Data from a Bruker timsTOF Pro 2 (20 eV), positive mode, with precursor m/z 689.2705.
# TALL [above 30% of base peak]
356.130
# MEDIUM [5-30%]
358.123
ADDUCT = [2M+Na]+
FORMULA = C18H23NO3S
